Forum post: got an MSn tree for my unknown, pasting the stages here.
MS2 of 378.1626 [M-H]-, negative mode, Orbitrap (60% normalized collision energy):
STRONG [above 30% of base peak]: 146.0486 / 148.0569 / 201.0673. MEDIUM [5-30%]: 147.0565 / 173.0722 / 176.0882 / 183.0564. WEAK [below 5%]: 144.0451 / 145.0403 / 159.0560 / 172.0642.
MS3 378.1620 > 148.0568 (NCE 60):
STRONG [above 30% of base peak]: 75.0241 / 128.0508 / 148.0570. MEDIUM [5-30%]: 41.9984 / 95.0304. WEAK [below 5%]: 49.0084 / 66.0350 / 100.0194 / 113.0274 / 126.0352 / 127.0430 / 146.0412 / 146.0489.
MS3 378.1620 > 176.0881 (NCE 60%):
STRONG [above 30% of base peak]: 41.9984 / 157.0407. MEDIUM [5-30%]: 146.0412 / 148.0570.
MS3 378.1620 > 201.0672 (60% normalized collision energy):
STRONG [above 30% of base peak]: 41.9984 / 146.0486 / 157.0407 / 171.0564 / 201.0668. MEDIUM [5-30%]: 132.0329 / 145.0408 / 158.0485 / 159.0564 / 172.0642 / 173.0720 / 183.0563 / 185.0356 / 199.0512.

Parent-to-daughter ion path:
C22H21FN3O2- -(C13H14N2O2)-> C9H7FN-
C22H21FN3O2- -(C11H10N2O2)-> C11H11FN-
C22H21FN3O2- -(C11H12FN)-> C11H9N2O2-
formula: C22H22FN3O2
smiles: O=c1[nH]c2ccc(CCCC(=O)N3CC4(CCC4)c4c(F)cccc43)cc2[nH]1
